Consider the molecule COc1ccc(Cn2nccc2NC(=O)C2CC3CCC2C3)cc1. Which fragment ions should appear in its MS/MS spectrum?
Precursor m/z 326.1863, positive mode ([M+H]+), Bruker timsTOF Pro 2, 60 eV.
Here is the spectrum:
77.0389  190 / 78.0463  172 / 91.0543  170 / 96.0560  26 / 106.0417  44 / 121.0655  999
